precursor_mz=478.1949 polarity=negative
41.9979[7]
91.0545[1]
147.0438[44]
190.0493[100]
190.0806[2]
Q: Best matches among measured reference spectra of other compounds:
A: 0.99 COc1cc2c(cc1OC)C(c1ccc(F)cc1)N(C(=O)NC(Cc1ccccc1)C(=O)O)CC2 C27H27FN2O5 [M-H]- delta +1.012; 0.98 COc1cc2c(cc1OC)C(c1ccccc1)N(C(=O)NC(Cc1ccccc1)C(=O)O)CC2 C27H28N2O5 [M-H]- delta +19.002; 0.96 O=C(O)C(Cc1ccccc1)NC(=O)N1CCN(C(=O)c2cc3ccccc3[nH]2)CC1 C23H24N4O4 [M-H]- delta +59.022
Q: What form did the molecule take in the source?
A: [M-H]-
Q: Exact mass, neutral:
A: 479.2020
Q: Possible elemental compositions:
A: C27H27F2N3O3 (+0.3 ppm), C22H27F6N3O2 (+3.0 ppm), C25H27ClFN7 (+4.4 ppm); 115 CHNOPSFCl formulas within 5 ppm
Q: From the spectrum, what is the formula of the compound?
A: C27H27F2N3O3
Q: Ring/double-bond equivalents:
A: 15
Q: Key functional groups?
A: carboxylic acid; tertiary amine; urea; benzene ring; piperazine; aryl fluoride
Q: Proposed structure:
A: O=C(O)C(Cc1ccccc1)NC(=O)N1CCN(C(c2ccc(F)cc2)c2ccc(F)cc2)CC1
Q: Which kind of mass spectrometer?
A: Orbitrap ID-X
Q: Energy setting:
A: NCE 30%
